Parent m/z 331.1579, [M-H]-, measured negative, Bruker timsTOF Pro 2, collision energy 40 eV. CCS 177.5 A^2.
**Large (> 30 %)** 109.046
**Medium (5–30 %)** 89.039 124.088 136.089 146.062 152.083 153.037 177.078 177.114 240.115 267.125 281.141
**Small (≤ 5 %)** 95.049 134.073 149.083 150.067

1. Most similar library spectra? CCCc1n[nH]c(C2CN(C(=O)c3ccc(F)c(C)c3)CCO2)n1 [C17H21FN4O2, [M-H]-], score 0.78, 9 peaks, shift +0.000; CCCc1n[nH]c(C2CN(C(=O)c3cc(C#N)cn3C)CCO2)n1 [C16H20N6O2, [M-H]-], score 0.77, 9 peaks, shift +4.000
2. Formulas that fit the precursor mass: C18H25N2O2P (-0.6 ppm), C17H21FN4O2 (+1.0 ppm), C13H26F2O7 (+1.6 ppm), C16H26ClFN2O2 (-4.5 ppm), C19H24O5 (+8.4 ppm); 41 CHNOPSFCl formulas within 10 ppm
3. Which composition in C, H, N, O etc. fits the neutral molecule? C17H21FN4O2
4. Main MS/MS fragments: 267.125 C15H15N4O-, 177.114 C9H13N4-, 177.078 C8H9N4O-, 152.083 C7H10N3O-, 149.083 C7H9N4-, 124.088 C6H10N3-, 109.046 C7H6F-, 89.039 C7H5-
5. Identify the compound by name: 4-(2-fluoro-5-methylbenzoyl)-2-(3-propyl-1H-1,2,4-triazol-5-yl)morpholine
6. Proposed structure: CCCc1n[nH]c(C2CN(C(=O)c3cc(C)ccc3F)CCO2)n1
